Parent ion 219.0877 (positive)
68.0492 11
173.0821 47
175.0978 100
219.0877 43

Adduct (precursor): [M+H]+. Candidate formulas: C10H10N4O2 (+0.2 ppm), C7H14ClF3N2 (+3.0 ppm), C5H13F3N4S (-4.0 ppm); 5 CHNOPSFCl formulas within 5 ppm. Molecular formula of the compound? C10H10N4O2. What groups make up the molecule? carboxylic acid, pyrazole, pyrimidine. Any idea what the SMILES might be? Cc1cnc(-c2ccn(C)n2)nc1C(=O)O. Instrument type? Orbitrap ID-X. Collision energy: NCE 20%.
